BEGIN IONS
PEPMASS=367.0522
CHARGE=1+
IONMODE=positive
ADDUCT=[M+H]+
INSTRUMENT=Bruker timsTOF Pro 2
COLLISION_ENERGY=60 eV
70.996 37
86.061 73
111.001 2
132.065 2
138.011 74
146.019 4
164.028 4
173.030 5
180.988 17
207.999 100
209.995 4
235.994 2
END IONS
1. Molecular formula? C16H15ClN2O4S
2. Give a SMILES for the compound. O=C(O)C1COCCN1C(=O)Cc1csc(-c2ccc(Cl)cc2)n1
3. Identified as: 4-{2-[2-(4-chlorophenyl)-1,3-thiazol-4-yl]acetyl}morpholine-3-carboxylic acid
